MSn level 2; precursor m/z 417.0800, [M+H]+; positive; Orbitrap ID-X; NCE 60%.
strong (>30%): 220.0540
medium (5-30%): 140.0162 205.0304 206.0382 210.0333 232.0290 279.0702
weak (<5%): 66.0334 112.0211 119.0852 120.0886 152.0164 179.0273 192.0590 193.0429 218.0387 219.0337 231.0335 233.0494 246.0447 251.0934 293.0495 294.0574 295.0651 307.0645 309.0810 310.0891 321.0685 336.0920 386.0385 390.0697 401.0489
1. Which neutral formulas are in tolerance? C17H16N6O3S2 (+0.5 ppm), C14H14F6N4O2S (-3.5 ppm), C15H13N8O5P (-4.6 ppm); 141 CHNOPSFCl formulas within 5 ppm
2. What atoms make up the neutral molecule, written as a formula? C17H16N6O3S2
3. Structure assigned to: XMU-MP-1
4. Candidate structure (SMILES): CN1C(=O)c2sccc2N(C)c2nc(Nc3ccc(S(N)(=O)=O)cc3)ncc21
